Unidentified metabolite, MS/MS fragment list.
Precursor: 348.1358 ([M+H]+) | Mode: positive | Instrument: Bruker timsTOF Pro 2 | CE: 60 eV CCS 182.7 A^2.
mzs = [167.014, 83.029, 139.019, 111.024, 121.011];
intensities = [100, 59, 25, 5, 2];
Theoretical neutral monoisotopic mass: 347.1281
What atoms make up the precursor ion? C17H19FN3O4+
List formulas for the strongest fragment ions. 167.014 C8H4FO3+, 139.019 C7H4FO2+, 111.024 C6H4FO+
Note: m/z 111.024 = C6H4FO+
Product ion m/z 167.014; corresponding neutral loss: C9H15N3O
Provide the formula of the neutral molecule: C17H18FN3O4
DBE: 10
What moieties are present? carboxylic acid; amide; benzene ring; aryl fluoride
SMILES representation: O=C(NC(c1nc(C2CC2)no1)C(C)C)c1ccc(C(=O)O)cc1F
